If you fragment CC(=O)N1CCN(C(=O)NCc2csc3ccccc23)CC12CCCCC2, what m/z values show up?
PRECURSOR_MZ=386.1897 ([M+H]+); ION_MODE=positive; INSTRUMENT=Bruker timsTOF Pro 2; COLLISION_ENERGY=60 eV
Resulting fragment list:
<86.060, 30> (C4H8NO+), <87.056, 4> (C3H7N2O+), <95.086, 6> (C7H11+), <99.055, 3> (C4H7N2O+),
<103.054, 3>, <147.027, 100> (C9H7S+), <149.023, 6>
